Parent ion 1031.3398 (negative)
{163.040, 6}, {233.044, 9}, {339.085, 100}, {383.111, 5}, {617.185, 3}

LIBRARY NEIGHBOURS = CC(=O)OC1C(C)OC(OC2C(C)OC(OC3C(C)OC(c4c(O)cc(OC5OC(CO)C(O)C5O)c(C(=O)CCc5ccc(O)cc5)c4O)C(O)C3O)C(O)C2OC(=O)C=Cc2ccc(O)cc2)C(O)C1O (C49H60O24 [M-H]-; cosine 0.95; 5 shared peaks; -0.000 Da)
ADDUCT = [M-H]-
FORMULA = C49H60O24
PRECURSOR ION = C49H59O24-
DIAGNOSTIC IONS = 163.040 = coumarate
GROUPS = ester, ketone, phenol, alcohol, glycoside, benzene ring
SMILES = C1(OC(C)=O)C(OC2C(C)OC(Oc3cc(O)c(C4OCC(O)C(O)C4OC4OC(C)C(O)C(O)C4O)c(O)c3C(=O)CCc3ccc(O)cc3)C(OC(=O)C=Cc3ccc(O)cc3)C2O)OC(C)C(O)C1O
INSTRUMENT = Orbitrap ID-X
COLLISION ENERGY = NCE 30%
